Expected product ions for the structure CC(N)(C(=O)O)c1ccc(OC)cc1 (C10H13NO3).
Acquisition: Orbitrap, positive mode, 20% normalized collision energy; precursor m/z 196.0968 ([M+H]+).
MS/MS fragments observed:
[pico m/z 125.0101, int. 16.4; pico m/z 133.0645, int. 92.3 (C9H9O+); pico m/z 151.0750, int. 14.9 (C9H11O2+); pico m/z 179.0700, int. 100.0 (C10H11O3+)]
